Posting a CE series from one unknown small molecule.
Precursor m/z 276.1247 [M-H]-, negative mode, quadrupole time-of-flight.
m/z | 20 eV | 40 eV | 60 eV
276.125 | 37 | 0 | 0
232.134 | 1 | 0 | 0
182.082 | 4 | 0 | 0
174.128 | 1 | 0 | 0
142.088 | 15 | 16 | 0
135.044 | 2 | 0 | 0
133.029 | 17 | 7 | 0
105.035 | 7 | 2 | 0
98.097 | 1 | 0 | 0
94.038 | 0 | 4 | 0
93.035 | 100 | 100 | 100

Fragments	142.088 C7H12NO2-, 133.029 C8H5O2-, 93.035 C6H5O-
Formula	C15H19NO4
Name	3-methyl-1-(2-phenoxyacetyl)piperidine-2-carboxylic acid
Smiles	CC1CCCN(C(=O)COc2ccccc2)C1C(=O)O
